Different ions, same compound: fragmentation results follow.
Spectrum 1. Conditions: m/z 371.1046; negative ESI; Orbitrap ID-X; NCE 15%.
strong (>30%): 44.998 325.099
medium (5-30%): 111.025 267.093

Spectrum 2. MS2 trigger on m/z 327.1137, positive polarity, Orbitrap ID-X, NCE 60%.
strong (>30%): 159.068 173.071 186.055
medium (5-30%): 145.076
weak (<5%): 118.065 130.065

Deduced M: 326.1064 from 371.1046 as [M+HCOO]-; 326.1064 from 327.1137 as [M+H]+.
Question: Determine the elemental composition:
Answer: C18H15FN2O3
Question: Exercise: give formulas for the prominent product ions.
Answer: from the [M+H]+ precursor, 186.055 C11H8NO2+; 173.071 C10H9N2O+; 159.068 C10H9NO+; 145.076 C9H9N2+; 118.065 C8H8N+
Question: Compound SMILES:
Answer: O=C(COc1ccc(F)cc1)NCc1ccnc(-c2ccco2)c1
